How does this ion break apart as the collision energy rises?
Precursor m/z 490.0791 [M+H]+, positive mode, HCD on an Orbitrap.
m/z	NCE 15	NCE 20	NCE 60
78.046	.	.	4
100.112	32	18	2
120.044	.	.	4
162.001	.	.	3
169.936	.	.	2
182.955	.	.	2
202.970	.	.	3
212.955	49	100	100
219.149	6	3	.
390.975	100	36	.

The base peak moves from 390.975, C16H12BrN2O3S+, at the lowest energy to 212.955, C8H6BrO2+, at the highest.
{"fragments": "390.975 C16H12BrN2O3S+, 212.955 C8H6BrO2+, 100.112 C6H14N+", "formula": "C22H24BrN3O3S", "smiles": "COc1ccc(C(=O)NC(=S)Nc2ccccc2C(=O)NC2CCCCC2)cc1Br"}
